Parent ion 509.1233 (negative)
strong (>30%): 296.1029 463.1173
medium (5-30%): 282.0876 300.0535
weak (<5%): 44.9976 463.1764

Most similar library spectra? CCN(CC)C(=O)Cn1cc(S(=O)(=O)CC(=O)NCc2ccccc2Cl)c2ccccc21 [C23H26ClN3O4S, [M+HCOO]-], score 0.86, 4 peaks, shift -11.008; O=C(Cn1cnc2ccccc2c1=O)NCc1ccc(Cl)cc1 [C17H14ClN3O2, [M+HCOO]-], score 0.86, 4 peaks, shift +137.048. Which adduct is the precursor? [M+HCOO]-. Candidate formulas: C24H21ClN4O4 (-0.1 ppm), C11H21F4N10O2PS (+1.6 ppm), C33H20OS (+3.5 ppm), C19H29O9PS (-4.1 ppm); 176 CHNOPSFCl formulas within 5 ppm. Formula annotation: C24H21ClN4O4. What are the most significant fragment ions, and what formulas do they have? 463.1173 C24H20ClN4O4-, 282.0876 C15H12N3O3-. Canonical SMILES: COc1ccc(Cn2c(=O)c3ncccc3n(CC(=O)NCc3ccccc3Cl)c2=O)cc1. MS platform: Orbitrap ID-X. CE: 20% (normalized).
